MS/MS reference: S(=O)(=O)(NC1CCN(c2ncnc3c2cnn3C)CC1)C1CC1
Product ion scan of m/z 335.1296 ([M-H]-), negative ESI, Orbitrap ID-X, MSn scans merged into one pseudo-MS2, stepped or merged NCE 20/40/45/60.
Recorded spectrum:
61.9705 24
63.9623 31
64.0066 7
64.9699 9
65.0144 10
77.9780 16
78.9733 26
79.9810 40
90.0098 7
104.9890 4
105.0015 11
105.9968 15
120.0123 66
121.0520 7
133.0519 4
146.0279 77
148.0627 46
149.0829 5
231.1363 62
335.1295 100
